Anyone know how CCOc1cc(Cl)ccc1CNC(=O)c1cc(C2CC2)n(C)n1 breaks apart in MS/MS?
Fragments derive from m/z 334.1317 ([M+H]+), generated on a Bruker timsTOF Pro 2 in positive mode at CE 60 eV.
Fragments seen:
strong: [77.039 [C6H5+], 89.039 [C7H5+], 125.016 [C7H6Cl+], 141.010 [C7H6ClO+]]
medium: [79.055, 91.055 [C7H7+], 99.000 [C5H4Cl+], 103.055 [C8H7+], 105.070 [C8H9+], 113.016 [C6H6Cl+], 115.055 [C9H7+], 134.073, 149.071 [C8H9N2O+]]
weak: [116.062 [C9H8+], 133.065 [C9H9O+]]
